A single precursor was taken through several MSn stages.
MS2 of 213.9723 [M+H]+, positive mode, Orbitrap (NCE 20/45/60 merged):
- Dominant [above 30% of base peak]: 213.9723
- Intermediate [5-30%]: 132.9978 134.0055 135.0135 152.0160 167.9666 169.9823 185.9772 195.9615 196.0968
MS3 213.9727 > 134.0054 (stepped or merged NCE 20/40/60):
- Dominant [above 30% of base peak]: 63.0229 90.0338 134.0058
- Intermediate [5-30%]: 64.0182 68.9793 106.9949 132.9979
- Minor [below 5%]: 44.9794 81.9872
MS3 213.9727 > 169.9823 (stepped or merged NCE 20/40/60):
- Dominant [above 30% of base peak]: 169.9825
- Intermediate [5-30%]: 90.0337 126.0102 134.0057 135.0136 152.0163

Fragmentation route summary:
C8H5ClNO2S+ -(CHClO2)-> C7H4NS+
C8H5ClNO2S+ -(CO2)-> C7H5ClNS+
{"formula": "C8H4ClNO2S", "smiles": "O=C(O)c1csc2ncc(Cl)cc12"}
